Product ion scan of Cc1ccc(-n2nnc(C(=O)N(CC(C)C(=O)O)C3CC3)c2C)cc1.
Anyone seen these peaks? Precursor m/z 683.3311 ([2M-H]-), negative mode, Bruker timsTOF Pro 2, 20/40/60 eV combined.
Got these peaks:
143.0746 4
144.0806 7
172.0874 6 C10H10N3-
173.0933 3
184.1016 3
255.1263 79 C14H15N4O-
341.1635 100 C18H21N4O3-
Ion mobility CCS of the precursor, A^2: 257.9
